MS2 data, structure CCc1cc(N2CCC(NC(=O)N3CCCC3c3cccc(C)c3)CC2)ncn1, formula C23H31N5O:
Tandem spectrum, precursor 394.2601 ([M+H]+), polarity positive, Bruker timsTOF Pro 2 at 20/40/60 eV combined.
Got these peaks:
394.2628, 704
233.1406, 999
218.1173, 28
207.1619, 24
190.1350, 159
145.1021, 86
136.0875, 115
119.0498, 29
CCS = 203.7
